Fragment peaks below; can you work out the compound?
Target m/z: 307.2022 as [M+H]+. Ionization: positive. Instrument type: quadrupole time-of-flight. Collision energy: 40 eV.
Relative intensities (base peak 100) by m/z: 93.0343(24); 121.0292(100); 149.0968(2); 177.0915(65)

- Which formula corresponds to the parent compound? C17H26N2O3
- Which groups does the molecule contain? amide, alcohol, tertiary amine, benzene ring, pyrrolidine
- Name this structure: (3S,4S)-4-(dimethylamino)-1-[3-(2-methylpropoxy)benzoyl]pyrrolidin-3-ol
- Output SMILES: CC(C)COc1cccc(C(=O)N2CC(O)C(N(C)C)C2)c1
